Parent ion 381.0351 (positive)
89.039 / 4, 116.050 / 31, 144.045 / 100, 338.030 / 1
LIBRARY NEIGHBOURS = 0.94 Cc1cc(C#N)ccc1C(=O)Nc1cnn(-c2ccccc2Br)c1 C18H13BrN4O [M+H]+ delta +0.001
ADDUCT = [M+H]+
FORMULA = C18H13BrN4O
FRAGMENTS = 144.045 C9H6NO+, 116.050 C8H6N+, 89.039 C7H5+
GROUPS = amide; nitrile; benzene ring; pyrazole; aryl bromide
SMILES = N#CCc1cccc(C(=O)Nc2cnn(-c3ccccc3Br)c2)c1
NAME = N-[1-(2-bromophenyl)-1H-pyrazol-4-yl]-3-(cyanomethyl)benzamide
INSTRUMENT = Bruker timsTOF Pro 2
COLLISION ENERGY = 40 eV
CCS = 188.4
